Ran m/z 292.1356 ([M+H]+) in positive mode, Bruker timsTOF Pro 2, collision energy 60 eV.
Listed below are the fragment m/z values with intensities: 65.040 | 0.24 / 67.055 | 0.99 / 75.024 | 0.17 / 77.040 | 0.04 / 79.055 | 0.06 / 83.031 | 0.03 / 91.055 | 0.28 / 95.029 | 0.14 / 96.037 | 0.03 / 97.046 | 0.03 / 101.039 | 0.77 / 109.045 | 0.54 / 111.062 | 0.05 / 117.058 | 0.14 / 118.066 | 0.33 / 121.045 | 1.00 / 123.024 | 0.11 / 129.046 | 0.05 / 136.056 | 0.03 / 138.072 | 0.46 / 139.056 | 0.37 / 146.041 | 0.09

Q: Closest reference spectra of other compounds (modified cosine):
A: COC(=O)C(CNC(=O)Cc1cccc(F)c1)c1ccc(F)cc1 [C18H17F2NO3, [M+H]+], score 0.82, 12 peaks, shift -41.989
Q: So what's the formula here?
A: C16H18FNO3
Q: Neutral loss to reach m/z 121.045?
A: C8H13NO3
Q: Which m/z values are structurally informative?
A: 109.045 = fluorobenzyl, 91.055 = benzyl/tropylium
Q: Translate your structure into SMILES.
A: COC(=O)C(CNC(=O)C1CC=CC1)c1ccc(F)cc1
Q: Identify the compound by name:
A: methyl 3-[(cyclopent-3-en-1-yl)formamido]-2-(4-fluorophenyl)propanoate
